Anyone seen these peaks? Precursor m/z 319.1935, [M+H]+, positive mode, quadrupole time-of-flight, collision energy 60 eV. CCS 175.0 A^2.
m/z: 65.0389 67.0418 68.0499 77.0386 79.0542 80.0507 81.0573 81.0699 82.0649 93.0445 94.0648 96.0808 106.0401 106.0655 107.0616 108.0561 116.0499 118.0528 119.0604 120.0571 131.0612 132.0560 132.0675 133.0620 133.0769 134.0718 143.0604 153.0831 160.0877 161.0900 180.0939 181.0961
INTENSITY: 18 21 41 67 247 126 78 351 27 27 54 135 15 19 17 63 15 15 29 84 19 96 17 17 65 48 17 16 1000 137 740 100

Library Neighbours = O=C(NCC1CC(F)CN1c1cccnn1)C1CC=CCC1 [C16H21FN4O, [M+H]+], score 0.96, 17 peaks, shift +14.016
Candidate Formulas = C16H30O4S (-0.8 ppm), C9H25ClF2N8 (+1.1 ppm), C17H23FN4O (+2.0 ppm); 18 CHNOPSFCl formulas within 10 ppm
Formula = C17H23FN4O
Smiles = CN(CC1CC(F)CN1c1cccnn1)C(=O)C1CC=CCC1
